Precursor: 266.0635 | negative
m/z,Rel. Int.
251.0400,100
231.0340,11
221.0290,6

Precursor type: [M-H]-. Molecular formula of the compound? C13H11F2NO3. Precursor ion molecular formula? C13H10F2NO3-. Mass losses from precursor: CH3 (a methyl radical) to 251.0400. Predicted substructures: ester, methoxy, benzene ring, aryl fluoride. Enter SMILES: COC(=O)c1c[nH]c(-c2ccc(F)cc2F)c1OC. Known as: Methyl 5-(2,4-difluorophenyl)-4-methoxy-1H-pyrrole-3-carboxylate. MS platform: Orbitrap ID-X. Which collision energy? NCE 30%.
